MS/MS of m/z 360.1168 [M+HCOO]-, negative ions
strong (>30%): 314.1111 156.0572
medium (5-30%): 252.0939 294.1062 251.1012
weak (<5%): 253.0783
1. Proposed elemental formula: C17H15F2N3O
2. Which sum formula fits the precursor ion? C18H16F2N3O3-
3. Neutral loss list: CH2O2 (formic acid from the adduct) to 314.1111
4. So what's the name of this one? N-[1-(2,4-difluorophenyl)ethyl]-5-methylimidazo[1,5-a]pyridine-6-carboxamide
5. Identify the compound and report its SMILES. n1cc2ccc(C(=O)NC(C)c3ccc(F)cc3F)c(C)n2c1
6. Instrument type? Bruker timsTOF Pro 2
7. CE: 20 eV
8. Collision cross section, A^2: 182.5
